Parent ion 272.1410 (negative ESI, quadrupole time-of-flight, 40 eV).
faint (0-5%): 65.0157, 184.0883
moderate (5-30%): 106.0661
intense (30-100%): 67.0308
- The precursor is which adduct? [M-H]-
- What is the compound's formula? C15H19N3O2
- MS2 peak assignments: 106.0661 C7H8N-, 67.0308 C3H3N2-
- Canonical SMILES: Cc1cc(NC(C)CCn2cccn2)cc(C(=O)O)c1
